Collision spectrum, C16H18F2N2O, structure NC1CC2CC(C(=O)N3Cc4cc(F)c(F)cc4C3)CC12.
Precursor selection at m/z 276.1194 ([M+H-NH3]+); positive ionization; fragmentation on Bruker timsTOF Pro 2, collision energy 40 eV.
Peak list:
77.0385	51
91.0547	53
93.0703	67
95.0857	39
127.0359	284
153.0390	156
154.0469	438
155.0304	33
156.0632	20
164.0317	93
182.0419	999
CCS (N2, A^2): 158.6
